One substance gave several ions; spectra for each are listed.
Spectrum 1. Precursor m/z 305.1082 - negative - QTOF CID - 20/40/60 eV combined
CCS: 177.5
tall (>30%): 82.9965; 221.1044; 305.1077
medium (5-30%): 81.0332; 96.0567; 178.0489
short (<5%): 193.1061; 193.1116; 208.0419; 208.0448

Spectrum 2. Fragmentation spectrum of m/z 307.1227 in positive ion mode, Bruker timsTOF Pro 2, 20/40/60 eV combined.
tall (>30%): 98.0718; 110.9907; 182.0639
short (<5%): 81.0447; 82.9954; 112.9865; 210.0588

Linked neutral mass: 306.1155 from 305.1082 as [M-H]-; 306.1154 from 307.1227 as [M+H]+
formula: C14H18N4O2S
fragments: from the [M-H]- precursor, 221.1044 C10H13N4O2-, 178.0489 C7H6N4O2-, 96.0567 C4H6N3-, 82.9965 C4H3S-, 81.0332 C5H5O-
smiles: CC(C)C(NC(=O)c1cccs1)C(=O)Nc1ccn(C)n1
